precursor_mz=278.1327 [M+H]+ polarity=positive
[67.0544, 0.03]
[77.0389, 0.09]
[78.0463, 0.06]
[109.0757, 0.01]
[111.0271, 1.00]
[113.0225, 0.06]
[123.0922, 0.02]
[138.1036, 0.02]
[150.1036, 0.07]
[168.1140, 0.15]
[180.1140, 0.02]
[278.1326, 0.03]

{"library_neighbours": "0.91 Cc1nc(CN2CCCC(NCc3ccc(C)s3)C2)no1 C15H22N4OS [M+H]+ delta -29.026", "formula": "C14H19N3OS", "smiles": "Cc1ccc(CNC2CCOC2c2nccn2C)s1", "instrument": "Bruker timsTOF Pro 2", "collision_energy": "20/40/60 eV combined", "ccs": "159.7"}
